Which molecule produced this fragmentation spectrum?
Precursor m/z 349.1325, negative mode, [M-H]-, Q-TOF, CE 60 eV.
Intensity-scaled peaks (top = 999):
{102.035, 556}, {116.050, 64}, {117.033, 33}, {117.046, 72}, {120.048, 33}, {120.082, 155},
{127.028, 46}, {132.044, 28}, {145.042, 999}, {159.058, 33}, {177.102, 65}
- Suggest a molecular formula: C19H18N4O3
- Any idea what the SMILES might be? CCc1ccccc1NC(=O)CNC(=O)c1n[nH]c(=O)c2ccccc12
